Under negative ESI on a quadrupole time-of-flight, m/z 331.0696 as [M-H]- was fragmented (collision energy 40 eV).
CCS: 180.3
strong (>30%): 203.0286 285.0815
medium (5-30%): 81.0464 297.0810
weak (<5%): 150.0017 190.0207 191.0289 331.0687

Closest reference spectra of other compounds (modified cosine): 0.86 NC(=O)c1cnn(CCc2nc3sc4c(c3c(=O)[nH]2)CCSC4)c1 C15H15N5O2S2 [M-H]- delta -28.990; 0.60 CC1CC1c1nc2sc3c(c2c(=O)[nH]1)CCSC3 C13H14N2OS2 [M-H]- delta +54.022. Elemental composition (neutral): C15H16N4OS2. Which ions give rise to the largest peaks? 297.0810 C15H13N4OS-, 285.0815 C14H13N4OS-, 203.0286 C10H7N2OS-, 191.0289 C9H7N2OS-, 81.0464 C4H5N2-. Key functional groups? thioether, thiophene, pyrazole, pyrimidine. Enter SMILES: Cc1cnn(CCc2nc3sc4c(c3c(=O)[nH]2)CCSC4)c1.
